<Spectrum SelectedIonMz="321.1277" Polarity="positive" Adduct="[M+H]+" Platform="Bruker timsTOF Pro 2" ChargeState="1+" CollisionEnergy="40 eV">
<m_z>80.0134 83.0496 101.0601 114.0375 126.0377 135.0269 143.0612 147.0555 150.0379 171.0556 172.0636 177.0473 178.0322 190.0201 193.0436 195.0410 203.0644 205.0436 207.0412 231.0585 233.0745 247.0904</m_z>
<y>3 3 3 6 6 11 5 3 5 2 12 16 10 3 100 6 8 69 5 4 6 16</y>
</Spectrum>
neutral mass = 320.1195
candidate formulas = C11H23F2O6P (+1.2 ppm), C16H20N2O3S (+3.0 ppm), C12H24Cl2F2N2O (-9.2 ppm); 57 CHNOPSFCl formulas within 10 ppm
formula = C16H20N2O3S
name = ethyl 5-[3-(5-methylthiophen-2-yl)-6-oxo-1,6-dihydropyridazin-1-yl]pentanoate
smiles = O=c1ccc(-c2ccc(C)s2)nn1CCCCC(=O)OCC
